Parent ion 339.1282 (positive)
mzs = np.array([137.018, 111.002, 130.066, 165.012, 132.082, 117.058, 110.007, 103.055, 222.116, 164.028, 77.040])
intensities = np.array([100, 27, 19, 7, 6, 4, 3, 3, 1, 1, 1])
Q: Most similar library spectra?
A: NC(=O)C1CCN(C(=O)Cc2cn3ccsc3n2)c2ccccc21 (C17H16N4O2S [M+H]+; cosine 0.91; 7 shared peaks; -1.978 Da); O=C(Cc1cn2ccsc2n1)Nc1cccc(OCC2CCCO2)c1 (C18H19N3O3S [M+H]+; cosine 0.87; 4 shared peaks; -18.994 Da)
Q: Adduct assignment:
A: [M+H]+
Q: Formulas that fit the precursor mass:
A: C12H17F3N4O4 (+2.2 ppm), C18H18N4OS (+2.3 ppm), C10H19F5N4OS (+2.8 ppm), C22H20ClF (-8.4 ppm), C12H23ClN4O3S (+8.8 ppm); 70 CHNOPSFCl formulas within 10 ppm
Q: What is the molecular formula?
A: C18H18N4OS
Q: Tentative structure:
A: O=C(Cc1cn2ccsc2n1)NCCCn1ccc2ccccc21
Q: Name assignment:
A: 2-{imidazo[2,1-b][1,3]thiazol-6-yl}-N-[3-(1H-indol-1-yl)propyl]acetamide
Q: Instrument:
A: Bruker timsTOF Pro 2
Q: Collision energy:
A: 60 eV
Q: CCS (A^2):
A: 173.3
